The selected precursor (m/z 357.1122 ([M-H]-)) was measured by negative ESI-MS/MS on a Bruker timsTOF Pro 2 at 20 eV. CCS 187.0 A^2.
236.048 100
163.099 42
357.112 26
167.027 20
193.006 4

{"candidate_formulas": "C18H19ClN4O2 (-0.5 ppm), C13H24FO8P (+0.5 ppm), C15H28ClFO2S2 (-2.4 ppm); 94 CHNOPSFCl formulas within 10 ppm", "formula": "C18H19ClN4O2", "precursor_ion": "C18H18ClN4O2-", "smiles": "O=C(C1CCOc2ccc(Cl)cc21)N1CCn2c(nnc2C2CC2)C1"}
